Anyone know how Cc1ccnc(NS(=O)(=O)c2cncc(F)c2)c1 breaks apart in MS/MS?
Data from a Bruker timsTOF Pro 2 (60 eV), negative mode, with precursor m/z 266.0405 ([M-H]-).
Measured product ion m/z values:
80.0506 | 4 [C5H6N-]; 96.0250 | 6 [C5H3FN-]; 105.0461 | 40 [C6H5N2-]; 107.0619 | 100 [C6H7N2-]; 111.0357 | 16; 135.0362 | 7
Ion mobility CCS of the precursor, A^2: 154.7
